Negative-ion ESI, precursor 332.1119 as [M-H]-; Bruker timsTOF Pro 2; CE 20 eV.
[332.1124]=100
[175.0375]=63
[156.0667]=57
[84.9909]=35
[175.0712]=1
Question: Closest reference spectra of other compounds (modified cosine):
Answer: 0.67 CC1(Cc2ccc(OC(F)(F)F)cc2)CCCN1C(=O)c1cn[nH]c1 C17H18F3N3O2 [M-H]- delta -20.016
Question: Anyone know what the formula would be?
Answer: C15H18F3NO4
Question: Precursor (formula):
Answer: C15H17F3NO4-
Question: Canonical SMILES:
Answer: O=C(Cc1ccc(OC(F)(F)F)cc1)NCC1(O)CCOCC1
Question: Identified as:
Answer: N-[(4-hydroxyoxan-4-yl)methyl]-2-[4-(trifluoromethoxy)phenyl]acetamide
